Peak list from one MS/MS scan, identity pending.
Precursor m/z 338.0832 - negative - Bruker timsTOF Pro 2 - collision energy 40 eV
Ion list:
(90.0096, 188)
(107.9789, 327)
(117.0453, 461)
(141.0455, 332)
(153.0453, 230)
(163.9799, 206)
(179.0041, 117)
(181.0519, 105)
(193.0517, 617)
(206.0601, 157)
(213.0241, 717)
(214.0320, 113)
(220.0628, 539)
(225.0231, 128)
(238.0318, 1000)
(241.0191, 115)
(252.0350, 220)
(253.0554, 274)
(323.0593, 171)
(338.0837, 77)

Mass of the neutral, [M-H]- basis: 338.0832 + 1.0073 = 339.0905 Da
Neutral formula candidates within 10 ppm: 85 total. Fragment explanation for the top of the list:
C15H13N7OS +0.7 ppm, 90%
C13H15FN5O3P +2.4 ppm, 84%
C12H14FN7O2S -2.6 ppm, 87%
Scoring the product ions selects C15H13N7OS (mass error +0.7 ppm, RDBE 13).
Assigned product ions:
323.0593 C14H9N7OS-, loss of a methyl radical (CH3)
241.0191 C11H5N4OS-, loss of C4H7N3
225.0231 C11H5N4S-, loss of C4H7N3O
213.0241 C10H5N4S-, loss of C5H7N3O
193.0517 C11H5N4-, loss of C4H7N3OS
181.0519 C10H5N4-, loss of C5H7N3OS
179.0041 C6H3N4OS-, loss of C9H9N3
153.0453 C10H5N2-, loss of C5H7N5OS
90.0096 C4N3-, loss of C11H12N4OS
Annotation: CSc1nn(-c2ccccc2)c(NC(=O)c2cnnn2C)c1C#N, C15H13N7OS
